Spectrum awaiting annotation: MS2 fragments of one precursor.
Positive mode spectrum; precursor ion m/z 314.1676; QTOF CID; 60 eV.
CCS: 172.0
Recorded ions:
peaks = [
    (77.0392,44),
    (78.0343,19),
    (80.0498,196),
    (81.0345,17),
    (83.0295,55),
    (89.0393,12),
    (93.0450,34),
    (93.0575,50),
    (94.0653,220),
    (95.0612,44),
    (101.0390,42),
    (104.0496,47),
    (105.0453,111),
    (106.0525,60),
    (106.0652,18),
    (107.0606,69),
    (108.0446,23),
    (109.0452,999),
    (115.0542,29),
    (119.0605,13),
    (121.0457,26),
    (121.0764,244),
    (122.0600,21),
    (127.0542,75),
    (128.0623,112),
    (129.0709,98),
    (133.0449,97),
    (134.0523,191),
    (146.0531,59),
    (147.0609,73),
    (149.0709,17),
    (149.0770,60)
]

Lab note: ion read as [M+H]+, so M = 314.1676 - 1.0073 = 313.1603 Da.
Accurate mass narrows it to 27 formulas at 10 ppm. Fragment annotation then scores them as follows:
C15H21F2N3O2 +0.4 ppm, 98%
C16H25FNO2P -1.2 ppm, 80%
C18H20FN3O +4.1 ppm, 100%
C15H24FN3OS -6.7 ppm, 98%
C11H17F2N9 +9.0 ppm, 99%
The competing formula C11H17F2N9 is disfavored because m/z 81.0345, explained by C18H20FN3O as C5H5O+, is not a subformula ion of it.
Result: C18H20FN3O explains the most MS/MS signal at +4.1 ppm, RDBE 10.
Product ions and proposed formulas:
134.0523 C9H7F+, loss of C9H14N3O
121.0764 C7H9N2+, loss of C11H12FNO
109.0452 C7H6F+, loss of C11H15N3O; fluorobenzyl
94.0653 C6H8N+, loss of C12H13FN2O
80.0498 C5H6N+, loss of C13H15FN2O
The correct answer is 4-{2-[2-(4-fluorophenyl)pyrrolidine-1-carbonyl]cyclopropyl}-1-methyl-1H-pyrazole, C18H20FN3O, SMILES Cn1cc(C2CC2C(=O)N2CCCC2c2ccc(F)cc2)cn1.
Note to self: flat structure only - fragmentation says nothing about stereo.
